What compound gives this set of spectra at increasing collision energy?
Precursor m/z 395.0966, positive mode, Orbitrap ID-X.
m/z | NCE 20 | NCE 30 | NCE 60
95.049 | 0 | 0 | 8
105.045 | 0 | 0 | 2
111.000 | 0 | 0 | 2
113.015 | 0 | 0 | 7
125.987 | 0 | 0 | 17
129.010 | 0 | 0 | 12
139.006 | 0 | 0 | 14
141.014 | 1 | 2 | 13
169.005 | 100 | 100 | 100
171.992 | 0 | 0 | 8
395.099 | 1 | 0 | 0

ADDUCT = [M+H]+
FRAGMENTS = 169.005 C8H6ClO2+; 141.014 C7H3F2O+; 129.010 C6H6ClO+; 125.987 C6H3ClO+
FORMULA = C19H17ClF2N2O3
SMILES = COc1ccc(Cl)cc1C(=O)N1CCN(C(=O)c2ccc(F)cc2F)CC1
NAME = 1-(5-chloro-2-methoxybenzoyl)-4-(2,4-difluorobenzoyl)piperazine
